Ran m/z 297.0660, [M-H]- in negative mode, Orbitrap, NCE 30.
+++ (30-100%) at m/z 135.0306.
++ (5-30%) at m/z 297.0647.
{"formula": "C11H14N4O4S", "rdbe": "7", "class": "5-deoxy-5-thionucleosides", "smiles": "CSCC1OC(n2cnc3c(=O)nc[nH]c32)C(O)C1O", "name": "5'-Methylthioinosine"}
